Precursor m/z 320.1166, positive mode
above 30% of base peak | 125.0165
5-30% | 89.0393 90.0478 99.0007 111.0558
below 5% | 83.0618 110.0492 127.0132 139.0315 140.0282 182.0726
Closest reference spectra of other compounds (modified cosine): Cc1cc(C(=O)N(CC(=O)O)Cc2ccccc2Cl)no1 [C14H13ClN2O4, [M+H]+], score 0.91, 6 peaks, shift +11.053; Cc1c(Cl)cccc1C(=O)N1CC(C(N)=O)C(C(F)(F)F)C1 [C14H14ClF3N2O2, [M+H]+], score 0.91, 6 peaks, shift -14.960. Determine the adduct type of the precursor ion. [M+H]+. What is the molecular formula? C16H18ClN3O2. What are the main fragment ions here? 125.0165 C7H6Cl+; 111.0558 C5H7N2O+; 89.0393 C7H5+. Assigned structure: COc1nccc(C(=O)N(Cc2cccc(Cl)c2)C(C)C)n1. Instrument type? Bruker timsTOF Pro 2. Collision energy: 60 eV. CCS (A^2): 248.1.
